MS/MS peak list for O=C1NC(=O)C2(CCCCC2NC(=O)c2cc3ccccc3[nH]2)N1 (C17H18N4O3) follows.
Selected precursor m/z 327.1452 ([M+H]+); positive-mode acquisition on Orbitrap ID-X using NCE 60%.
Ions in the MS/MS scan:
# abundant
144.0440
# less abundant
134.0597, 118.0648, 116.0491, 89.0382
# low abundance
96.0804, 92.0491, 65.0383
